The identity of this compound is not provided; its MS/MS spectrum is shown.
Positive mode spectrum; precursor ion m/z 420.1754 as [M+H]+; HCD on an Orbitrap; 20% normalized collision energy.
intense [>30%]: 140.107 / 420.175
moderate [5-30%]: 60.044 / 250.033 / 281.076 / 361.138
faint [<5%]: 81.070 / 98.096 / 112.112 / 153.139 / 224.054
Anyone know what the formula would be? C21H26FN3O3S. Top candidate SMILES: COc1ccc(-c2nc(C)c(C(=O)N(C)C3CCC(NC(C)=O)CC3)s2)c(F)c1.
